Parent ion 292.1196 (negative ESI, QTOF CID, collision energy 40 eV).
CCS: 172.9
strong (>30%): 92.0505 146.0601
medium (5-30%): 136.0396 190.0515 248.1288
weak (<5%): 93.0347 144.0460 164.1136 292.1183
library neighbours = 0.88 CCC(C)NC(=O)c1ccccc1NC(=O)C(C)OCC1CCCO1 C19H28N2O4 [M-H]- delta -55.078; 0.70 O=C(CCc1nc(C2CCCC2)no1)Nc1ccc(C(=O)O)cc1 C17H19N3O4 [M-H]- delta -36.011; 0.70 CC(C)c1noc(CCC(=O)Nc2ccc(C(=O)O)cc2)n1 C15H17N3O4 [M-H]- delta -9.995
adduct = [M-H]-
neutral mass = 293.1263
formula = C15H19NO5
precursor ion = C15H18NO5-
fragments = 248.1288 C14H18NO3-; 190.0515 C10H8NO3-; 146.0601 C9H8NO-; 144.0460 C9H6NO-; 136.0396 C7H6NO2-; 93.0347 C6H5O-; 92.0505 C6H6N-
smiles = CC(OCC1CCCO1)C(=O)Nc1ccc(C(=O)O)cc1
